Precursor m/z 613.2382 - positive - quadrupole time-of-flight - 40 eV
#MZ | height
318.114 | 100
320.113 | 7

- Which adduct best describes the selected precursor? [2M+Na]+
- Candidate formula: C15H21NO3S
